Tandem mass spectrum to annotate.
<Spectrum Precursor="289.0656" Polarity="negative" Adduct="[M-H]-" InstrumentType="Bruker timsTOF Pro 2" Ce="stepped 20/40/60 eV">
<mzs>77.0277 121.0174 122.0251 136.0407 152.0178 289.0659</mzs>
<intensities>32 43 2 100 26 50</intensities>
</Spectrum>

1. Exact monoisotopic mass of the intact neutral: 290.0725
2. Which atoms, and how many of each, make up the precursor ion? C14H13N2O3S-
3. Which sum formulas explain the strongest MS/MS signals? 152.0178 C7H6NOS-, 136.0407 C7H6NO2-, 121.0174 C6H3NO2-, 77.0277 C5H3N-
4. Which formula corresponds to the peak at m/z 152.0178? C7H6NOS-
5. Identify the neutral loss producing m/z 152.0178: C7H7NO2
6. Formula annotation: C14H14N2O3S
7. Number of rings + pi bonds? 9
8. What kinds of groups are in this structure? ester, amide, methoxy, pyridine, thiophene
9. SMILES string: COC(=O)c1cncc(C(=O)NCCc2ccsc2)c1
